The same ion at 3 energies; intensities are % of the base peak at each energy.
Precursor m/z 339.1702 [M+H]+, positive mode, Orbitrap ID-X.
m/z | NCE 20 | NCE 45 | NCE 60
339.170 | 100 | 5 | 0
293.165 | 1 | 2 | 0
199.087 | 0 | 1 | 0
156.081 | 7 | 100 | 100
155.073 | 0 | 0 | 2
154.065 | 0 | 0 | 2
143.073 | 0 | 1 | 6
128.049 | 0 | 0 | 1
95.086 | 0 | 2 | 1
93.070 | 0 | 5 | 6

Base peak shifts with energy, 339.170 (C20H23N2O3+) first, then 156.081 (C11H10N+) at the top of the ramp.
{"formula": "C20H22N2O3", "smiles": "N(CCc1cnc2ccccc2c1)C(=O)C12CCC(C(=O)O)(CC1)C2"}
